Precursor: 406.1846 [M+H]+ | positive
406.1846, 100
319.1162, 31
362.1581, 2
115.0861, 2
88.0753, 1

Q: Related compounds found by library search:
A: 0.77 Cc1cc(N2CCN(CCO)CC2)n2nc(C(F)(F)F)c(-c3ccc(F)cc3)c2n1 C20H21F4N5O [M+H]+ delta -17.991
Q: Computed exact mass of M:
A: 405.1776
Q: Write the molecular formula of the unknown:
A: C20H22F3N5O
Q: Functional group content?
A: alcohol, tertiary amine, benzene ring, piperazine, pyrazole, pyrimidine, trifluoromethyl
Q: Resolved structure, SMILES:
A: n1c(C(F)(F)F)c(-c2ccccc2)c2nc(C)cc(N3CCN(CCO)CC3)n12
Q: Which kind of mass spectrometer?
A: Orbitrap ID-X
Q: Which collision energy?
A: 20% (normalized)
